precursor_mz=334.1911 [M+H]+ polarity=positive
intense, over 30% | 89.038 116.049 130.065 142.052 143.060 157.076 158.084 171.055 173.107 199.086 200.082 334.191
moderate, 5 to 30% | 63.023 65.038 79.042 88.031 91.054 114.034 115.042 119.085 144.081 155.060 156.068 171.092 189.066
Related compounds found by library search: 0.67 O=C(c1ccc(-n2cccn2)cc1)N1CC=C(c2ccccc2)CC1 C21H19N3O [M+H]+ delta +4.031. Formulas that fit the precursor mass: C21H23N3O (-0.9 ppm), C16H23F4N3 (+3.0 ppm), C14H20FN9 (+3.8 ppm); 12 CHNOPSFCl formulas within 5 ppm. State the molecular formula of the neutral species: C21H23N3O. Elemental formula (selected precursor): C21H24N3O+. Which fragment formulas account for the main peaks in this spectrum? 199.086 C12H11N2O+, 171.055 C10H7N2O+, 157.076 C10H9N2+. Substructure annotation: amide; benzene ring; pyridine. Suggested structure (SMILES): n1(CC)cc(-c2ccncc2)cc1C(=O)NCc1cc(C)ccc1C. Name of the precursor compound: N-[(2,5-DIMETHYLPHENYL)METHYL]-1-ETHYL-4-(PYRIDIN-4-YL)-1H-PYRROLE-2-CARBOXAMIDE. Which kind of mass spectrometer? Orbitrap ID-X, MSn scans merged into one pseudo-MS2. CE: merged NCE 20/40/60.
